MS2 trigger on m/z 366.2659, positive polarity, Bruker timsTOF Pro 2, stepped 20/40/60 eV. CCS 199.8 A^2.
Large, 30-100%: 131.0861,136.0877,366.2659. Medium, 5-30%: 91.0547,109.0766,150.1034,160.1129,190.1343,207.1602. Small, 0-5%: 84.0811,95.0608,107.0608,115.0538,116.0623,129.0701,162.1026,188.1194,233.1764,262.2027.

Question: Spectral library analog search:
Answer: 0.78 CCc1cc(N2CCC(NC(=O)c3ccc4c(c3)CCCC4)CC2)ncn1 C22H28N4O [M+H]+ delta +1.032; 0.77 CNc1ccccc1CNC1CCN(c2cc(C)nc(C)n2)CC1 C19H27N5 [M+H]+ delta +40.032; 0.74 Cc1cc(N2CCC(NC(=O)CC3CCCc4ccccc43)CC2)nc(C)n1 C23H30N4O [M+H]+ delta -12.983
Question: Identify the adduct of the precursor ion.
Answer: [M+H]+
Question: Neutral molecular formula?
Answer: C22H31N5
Question: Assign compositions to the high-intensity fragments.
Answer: 190.1343 C11H16N3+; 160.1129 C11H14N+; 150.1034 C8H12N3+; 136.0877 C7H10N3+; 131.0861 C10H11+
Question: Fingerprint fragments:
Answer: 91.0547 = benzyl/tropylium
Question: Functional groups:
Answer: secondary amine; benzene ring; piperidine; pyrimidine
Question: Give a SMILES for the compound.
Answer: Cc1cc(N2CCC(NC3CCNC(c4ccccc4)C3)CC2)nc(C)n1
